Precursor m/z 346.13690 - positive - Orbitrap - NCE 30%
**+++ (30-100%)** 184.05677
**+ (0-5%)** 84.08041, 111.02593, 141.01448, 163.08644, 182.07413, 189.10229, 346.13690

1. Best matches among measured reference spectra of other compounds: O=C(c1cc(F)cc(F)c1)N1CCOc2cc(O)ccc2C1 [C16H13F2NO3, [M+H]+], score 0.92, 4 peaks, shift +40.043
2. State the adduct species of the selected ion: [M+H]+
3. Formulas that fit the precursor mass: C13H23N5O2S2 (+0.9 ppm), C18H17F2N3O2 (+2.1 ppm), C11H28N3O3PS2 (-3.9 ppm); 35 CHNOPSFCl formulas within 5 ppm
4. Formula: C18H17F2N3O2
5. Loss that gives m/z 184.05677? C9H10N2O
6. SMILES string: Cc1nn(CCNC(=O)c2c(F)cccc2F)c(C)c1-c1ccco1
